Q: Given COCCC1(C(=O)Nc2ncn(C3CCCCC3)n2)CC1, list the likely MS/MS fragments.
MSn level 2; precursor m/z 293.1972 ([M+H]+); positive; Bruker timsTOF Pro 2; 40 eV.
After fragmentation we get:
{65.0382, 0.036} C5H5+,{67.0548, 0.311} C5H7+,{83.0851, 0.059} C6H11+,{85.0652, 1.000} C5H9O+
{95.0491, 0.256} C6H7O+,{97.0514, 0.042} C3H5N4+,{111.0297, 0.076} C3H3N4O+,{127.0752, 0.184} C7H11O2+
{151.0993, 0.036} C7H11N4+,{161.0826, 0.169} C8H9N4+,{179.0930, 0.450} C8H11N4O+,{194.1549, 0.032}
Ion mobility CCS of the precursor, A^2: 173.8
